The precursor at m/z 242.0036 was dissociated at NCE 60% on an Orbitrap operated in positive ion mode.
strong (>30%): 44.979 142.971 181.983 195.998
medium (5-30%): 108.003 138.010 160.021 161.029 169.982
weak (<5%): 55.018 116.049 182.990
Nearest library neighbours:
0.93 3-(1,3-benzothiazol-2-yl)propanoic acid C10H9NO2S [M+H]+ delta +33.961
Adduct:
[M+H]+
Formula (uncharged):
C10H8ClNO2S
Precursor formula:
C10H9ClNO2S+
Assign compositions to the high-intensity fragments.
195.998 C9H7ClNS+; 182.990 C8H6ClNS+; 181.983 C8H5ClNS+; 169.982 C7H5ClNS+; 161.029 C9H7NS+; 160.021 C9H6NS+
Determine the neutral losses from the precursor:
CH2O2 (formic acid (or H2O + CO)) to 195.998; C2H4O2 (acetic acid) to 181.983
Propose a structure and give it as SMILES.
O=C(O)CCc1nc2cc(Cl)ccc2s1
